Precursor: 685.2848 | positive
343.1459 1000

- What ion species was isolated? [2M+H]+
- Neutral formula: C19H19FN2O3
- Which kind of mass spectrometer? Bruker timsTOF Pro 2
- CE: 20 eV
- CCS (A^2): 271.9
